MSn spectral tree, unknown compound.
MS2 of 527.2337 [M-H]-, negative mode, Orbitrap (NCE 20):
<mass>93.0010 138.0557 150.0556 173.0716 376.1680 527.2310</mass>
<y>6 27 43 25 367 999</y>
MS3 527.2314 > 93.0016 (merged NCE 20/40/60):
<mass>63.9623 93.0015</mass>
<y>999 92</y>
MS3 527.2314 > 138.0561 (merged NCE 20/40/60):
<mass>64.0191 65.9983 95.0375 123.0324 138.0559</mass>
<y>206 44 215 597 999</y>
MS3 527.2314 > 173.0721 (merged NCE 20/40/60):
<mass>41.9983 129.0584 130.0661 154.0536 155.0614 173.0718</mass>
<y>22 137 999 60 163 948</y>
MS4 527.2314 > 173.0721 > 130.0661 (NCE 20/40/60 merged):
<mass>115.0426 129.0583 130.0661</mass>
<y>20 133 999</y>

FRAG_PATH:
C27H35N4O5S- -(C25H30N4O3)-> C2H5O2S-
C27H35N4O5S- -(C20H27N3O3S)-> C7H8NO2-
C27H35N4O5S- -(C17H26N2O4S)-> C10H9N2O- -(CHNO)-> C9H8N-
FORMULA: C27H36N4O5S
SMILES: N1(S(=O)(=O)CC)CCC(C(C)n2c(C)c(C(=O)NCc3c(OC)cc(C)[nH]c3=O)c3ccccc32)CC1
